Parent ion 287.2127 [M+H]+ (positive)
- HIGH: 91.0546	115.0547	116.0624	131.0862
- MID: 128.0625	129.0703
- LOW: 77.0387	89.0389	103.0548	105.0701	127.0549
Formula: C18H26N2O
Smiles: Cc1cccc(C2(C(=O)NCC(C3CC3)N(C)C)CC2)c1
Instrument: Bruker timsTOF Pro 2
Collision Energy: 60 eV
Ccs: 174.2
